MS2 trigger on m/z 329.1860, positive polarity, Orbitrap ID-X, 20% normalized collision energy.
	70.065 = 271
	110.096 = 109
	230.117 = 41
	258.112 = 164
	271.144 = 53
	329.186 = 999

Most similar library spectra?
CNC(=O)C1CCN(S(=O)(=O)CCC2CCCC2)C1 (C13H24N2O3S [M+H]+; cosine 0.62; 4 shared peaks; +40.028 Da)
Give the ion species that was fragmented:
[M+H]+
Formulas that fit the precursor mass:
C19H24N2O3 (+0.1 ppm), C10H26FN6O3P (-0.2 ppm), C15H28F3O2P (+2.5 ppm), C14H27F3N2OS (-2.7 ppm), C17H29O4P (-4.9 ppm); 19 CHNOPSFCl formulas within 5 ppm
Which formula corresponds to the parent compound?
C19H24N2O3
Which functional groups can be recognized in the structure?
imide; alcohol; tertiary amine; benzene ring
Name:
1'-{3-[cyclopropyl(methyl)amino]-2-hydroxypropyl}-2,3-dihydrospiro[indene-1,3'-pyrrolidine]-2',5'-dione
Translate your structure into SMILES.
CN(CC(O)CN1C(=O)CC2(CCc3ccccc32)C1=O)C1CC1
